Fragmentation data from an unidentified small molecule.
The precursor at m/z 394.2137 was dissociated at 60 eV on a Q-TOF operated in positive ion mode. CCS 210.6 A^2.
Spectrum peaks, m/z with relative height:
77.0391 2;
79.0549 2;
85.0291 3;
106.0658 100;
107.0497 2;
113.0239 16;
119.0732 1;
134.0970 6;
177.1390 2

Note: [M+H]+ assumed; M = 394.2137 - 1.0073 = 393.2064 Da.
Taking C23H27N3O3 from the 60 candidates at 10 ppm (+3.0 ppm error, RDBE 12).
Formulas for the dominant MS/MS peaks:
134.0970 C9H12N+, loss of C14H16N2O3
113.0239 C5H5O3+, loss of C18H23N3
106.0658 C7H8N+, loss of C16H20N2O3
85.0291 C4H5O2+, loss of C19H23N3O
Annotated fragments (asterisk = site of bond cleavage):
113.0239 *C(=O)C1CC1C(=O)O
85.0291 *C1CC1C(=O)O
The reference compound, Cc1cccc(N2CCN(Cc3ccc(NC(=O)C4CC4C(=O)O)cc3)CC2)c1, has the formula C23H27N3O3.
